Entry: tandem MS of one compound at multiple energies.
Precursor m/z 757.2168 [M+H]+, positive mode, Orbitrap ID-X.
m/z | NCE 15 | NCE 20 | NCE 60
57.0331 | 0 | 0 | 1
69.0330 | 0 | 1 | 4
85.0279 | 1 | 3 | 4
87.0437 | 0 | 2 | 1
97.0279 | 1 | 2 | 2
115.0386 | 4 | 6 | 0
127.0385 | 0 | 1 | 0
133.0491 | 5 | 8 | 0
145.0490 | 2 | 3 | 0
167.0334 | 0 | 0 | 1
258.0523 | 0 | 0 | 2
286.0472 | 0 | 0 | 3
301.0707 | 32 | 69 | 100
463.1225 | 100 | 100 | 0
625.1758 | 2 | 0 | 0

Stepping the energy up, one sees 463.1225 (C22H23O11+) lose its lead to 301.0707 (C16H13O6+).
Question: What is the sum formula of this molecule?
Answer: C33H40O20
Question: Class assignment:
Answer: Phenylpropanoids and polyketides / Flavonoids
Question: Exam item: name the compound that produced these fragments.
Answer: Complanatoside b
Question: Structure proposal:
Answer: COc1cc(O)c2c(=O)c(OC3OC(CO)C(O)C(O)C3OC3OCC(O)(CO)C3O)c(-c3ccc(OC4OC(CO)C(O)C(O)C4O)cc3)oc2c1
Question: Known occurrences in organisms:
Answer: Astragalus complanatus
